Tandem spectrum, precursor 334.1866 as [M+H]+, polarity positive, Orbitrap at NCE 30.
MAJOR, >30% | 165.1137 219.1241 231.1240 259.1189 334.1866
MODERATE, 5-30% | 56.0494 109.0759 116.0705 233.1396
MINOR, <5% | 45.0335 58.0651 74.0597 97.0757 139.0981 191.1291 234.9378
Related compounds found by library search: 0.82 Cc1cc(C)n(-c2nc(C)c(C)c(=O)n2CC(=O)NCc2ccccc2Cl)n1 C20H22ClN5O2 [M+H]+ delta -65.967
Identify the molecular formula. C16H23N5O3
Precursor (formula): C16H24N5O3+
SMILES: CCc1cc(=O)n(CC(=O)NCCOC)c(-n2nc(C)cc2C)n1
